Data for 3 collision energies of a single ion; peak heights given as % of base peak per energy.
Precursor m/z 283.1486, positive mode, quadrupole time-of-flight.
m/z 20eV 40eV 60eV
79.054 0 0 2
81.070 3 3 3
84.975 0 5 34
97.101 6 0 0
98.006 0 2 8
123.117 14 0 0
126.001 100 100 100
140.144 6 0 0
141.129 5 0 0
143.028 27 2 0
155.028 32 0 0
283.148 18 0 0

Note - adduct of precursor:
[M+H]+
What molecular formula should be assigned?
C14H22N2O2S
SMILES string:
Cc1nscc1C(=O)NCC1CCOC1C(C)(C)C
